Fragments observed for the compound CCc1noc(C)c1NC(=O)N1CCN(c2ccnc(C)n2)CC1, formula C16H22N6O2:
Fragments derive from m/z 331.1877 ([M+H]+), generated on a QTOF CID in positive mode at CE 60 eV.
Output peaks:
[136.0875, 100], [179.1301, 55], [94.0531, 54], [95.0608, 46], [123.0796, 46]
[122.0720, 44], [109.0766, 38], [93.0453, 30], [110.0719, 23], [150.1033, 22]
[124.0873, 15], [177.1141, 12]
Collision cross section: 179.5
